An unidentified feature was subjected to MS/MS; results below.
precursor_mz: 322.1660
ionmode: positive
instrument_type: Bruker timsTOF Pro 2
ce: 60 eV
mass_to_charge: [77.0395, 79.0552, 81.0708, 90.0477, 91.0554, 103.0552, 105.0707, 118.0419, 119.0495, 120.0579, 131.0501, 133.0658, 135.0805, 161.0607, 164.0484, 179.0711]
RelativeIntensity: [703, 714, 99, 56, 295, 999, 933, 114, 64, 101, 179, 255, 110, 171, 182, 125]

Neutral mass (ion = [M+H]+): 322.1660 - 1.0073 = 321.1587 Da.
Mass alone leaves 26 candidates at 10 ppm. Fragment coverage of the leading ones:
C18H19N5O -0.7 ppm, 94%
C17H23NO5 +3.4 ppm, 100%
C15H20FN5O2 -4.3 ppm, 96%
C16H24N3O2P -5.9 ppm, 96%
Note: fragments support C17H23NO5 best. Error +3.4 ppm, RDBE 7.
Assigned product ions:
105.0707 C8H9+, loss of C9H15NO5
103.0552 C8H7+, loss of C9H17NO5
91.0554 C7H7+, loss of C10H17NO5; benzyl/tropylium
79.0552 C6H7+, loss of C11H17NO5
77.0395 C6H5+, loss of C11H19NO5; phenyl
Confirmed: COc1cc(C(=O)O)ccc1CCNC(=O)C1CCOC(C)C1 (C17H23NO5).
